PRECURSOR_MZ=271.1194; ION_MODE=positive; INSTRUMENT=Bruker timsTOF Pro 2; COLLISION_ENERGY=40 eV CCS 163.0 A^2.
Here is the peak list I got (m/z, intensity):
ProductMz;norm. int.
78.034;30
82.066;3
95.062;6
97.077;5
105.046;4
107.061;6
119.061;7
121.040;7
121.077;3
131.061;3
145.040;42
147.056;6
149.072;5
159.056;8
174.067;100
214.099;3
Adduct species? [M+H]+. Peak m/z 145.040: C8H5N2O+. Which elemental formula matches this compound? C14H14N4O2. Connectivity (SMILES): O=C1CN(c2cc(=O)n3ccccc3n2)CC2(CC2)N1. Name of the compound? 7-{4-oxo-4H-pyrido[1,2-a]pyrimidin-2-yl}-4,7-diazaspiro[2.5]octan-5-one.
